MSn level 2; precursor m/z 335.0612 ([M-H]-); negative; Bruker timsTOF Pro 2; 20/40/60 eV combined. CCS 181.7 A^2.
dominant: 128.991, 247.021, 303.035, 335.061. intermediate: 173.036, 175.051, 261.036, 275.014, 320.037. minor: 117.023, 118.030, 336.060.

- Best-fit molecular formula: C16H14ClFN2O3
- How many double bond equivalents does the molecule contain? 10
- Groups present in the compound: amide; benzene ring; aryl fluoride; aryl chloride
- What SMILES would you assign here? CON(C)C(=O)c1ccc(NC(=O)c2cc(Cl)ccc2F)cc1
